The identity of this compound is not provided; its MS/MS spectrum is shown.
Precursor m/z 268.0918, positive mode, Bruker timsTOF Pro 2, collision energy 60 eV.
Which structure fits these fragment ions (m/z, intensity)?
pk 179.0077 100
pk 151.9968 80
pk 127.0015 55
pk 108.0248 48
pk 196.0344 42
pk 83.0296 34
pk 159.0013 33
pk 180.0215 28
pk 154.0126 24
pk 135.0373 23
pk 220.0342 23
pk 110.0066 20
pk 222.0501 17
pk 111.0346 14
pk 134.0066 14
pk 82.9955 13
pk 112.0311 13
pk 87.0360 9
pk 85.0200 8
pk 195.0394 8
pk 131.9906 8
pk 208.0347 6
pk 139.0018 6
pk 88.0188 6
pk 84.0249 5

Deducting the [M+H]+ adduct from the precursor gives 268.0918 - 1.0073 = 267.0845 Da.
23 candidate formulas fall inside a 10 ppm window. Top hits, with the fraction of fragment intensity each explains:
C6H13F4N3O4 +1.1 ppm, 43%
C12H14FN3OS +1.4 ppm, 88%
C10H16F2NO3P +3.5 ppm, 48%
C9H12F3N3O3 +5.4 ppm, 45%
C7H17N5O2S2 +8.1 ppm, 54%
Highest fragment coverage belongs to C12H14FN3OS, which deviates by +1.4 ppm and has RDBE 7.
What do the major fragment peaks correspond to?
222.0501 C10H9FN3S+, loss of C2H6O
220.0342 C10H7FN3S+, loss of C2H8O
208.0347 C9H7FN3S+, loss of C3H8O
196.0344 C8H7FN3S+, loss of C4H8O
179.0077 C8H4FN2S+, loss of C4H11NO
159.0013 C8H3N2S+, loss of C4H12FNO
82.9955 C4H3S+, loss of C8H12FN3O
Fragment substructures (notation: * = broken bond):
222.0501 *N(CC)c1ncc(F)c(-c2ccsc2)n1
220.0342 *N(CC)c1ncc(F)c(-c2ccsc2)n1
196.0344 *N(*)c1ncc(F)c(-c2ccsc2)n1
179.0077 *c1ncc(F)c(-c2ccsc2)n1
With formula C12H14FN3OS, the structure that explains the spectrum is CCN(CCO)c1ncc(F)c(-c2ccsc2)n1.
